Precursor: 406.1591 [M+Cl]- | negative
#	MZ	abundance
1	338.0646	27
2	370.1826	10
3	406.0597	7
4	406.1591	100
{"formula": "C22H26FNO3", "groups": "amide, alcohol, benzene ring, aryl fluoride", "smiles": "Cc1cc(C)cc(C(O)CNC(=O)C2(c3ccc(F)cc3)CCOCC2)c1", "instrument": "Orbitrap ID-X", "collision_energy": "NCE 15%"}
